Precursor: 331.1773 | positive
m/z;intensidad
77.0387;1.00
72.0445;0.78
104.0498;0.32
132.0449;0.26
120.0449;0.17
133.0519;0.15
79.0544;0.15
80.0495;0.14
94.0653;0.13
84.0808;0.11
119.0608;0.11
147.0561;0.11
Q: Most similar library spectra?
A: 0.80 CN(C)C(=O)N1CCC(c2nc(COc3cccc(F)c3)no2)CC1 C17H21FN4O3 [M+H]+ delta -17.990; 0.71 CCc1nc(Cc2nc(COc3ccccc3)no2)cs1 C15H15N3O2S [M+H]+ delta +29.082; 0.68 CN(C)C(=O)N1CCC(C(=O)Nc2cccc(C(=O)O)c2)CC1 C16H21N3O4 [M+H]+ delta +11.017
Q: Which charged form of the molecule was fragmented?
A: [M+H]+
Q: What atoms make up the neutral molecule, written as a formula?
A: C17H22N4O3
Q: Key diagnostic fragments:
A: 84.0808 = tetrahydropyridinium (piperidine type); 77.0387 = phenyl
Q: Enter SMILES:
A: CN(C)C(=O)N1CCC(c2nc(COc3ccccc3)no2)CC1
Q: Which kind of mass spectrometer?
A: Bruker timsTOF Pro 2
Q: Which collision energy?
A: 60 eV
Q: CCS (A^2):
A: 174.4
